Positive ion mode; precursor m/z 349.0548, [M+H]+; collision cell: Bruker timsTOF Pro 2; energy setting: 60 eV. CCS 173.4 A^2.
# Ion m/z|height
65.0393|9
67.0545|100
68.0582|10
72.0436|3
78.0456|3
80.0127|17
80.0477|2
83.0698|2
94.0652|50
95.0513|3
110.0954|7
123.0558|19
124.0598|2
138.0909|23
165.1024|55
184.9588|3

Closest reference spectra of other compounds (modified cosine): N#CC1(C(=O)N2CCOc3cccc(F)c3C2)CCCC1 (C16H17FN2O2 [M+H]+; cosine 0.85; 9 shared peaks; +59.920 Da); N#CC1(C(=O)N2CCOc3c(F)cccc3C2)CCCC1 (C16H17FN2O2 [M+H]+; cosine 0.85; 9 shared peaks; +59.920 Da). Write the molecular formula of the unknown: C16H17BrN2O2. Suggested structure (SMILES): N#CC1(C(=O)N2CCOc3ccc(Br)cc3C2)CCCC1. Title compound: 1-(7-bromo-2,3,4,5-tetrahydro-1,4-benzoxazepine-4-carbonyl)cyclopentane-1-carbonitrile.
